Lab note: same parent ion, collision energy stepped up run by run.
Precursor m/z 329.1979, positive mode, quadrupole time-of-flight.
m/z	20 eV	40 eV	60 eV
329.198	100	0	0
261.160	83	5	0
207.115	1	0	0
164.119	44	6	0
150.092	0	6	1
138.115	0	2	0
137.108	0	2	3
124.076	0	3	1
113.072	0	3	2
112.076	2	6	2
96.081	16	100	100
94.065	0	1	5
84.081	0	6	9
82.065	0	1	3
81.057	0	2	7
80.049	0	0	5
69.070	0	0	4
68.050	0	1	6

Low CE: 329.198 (C18H25N4O2+) most intense. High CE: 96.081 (C6H10N+) most intense.
adduct	[M+H]+
formula	C18H24N4O2
smiles	O=C(CN1CCCC1Cn1cccn1)NCCOc1ccccc1
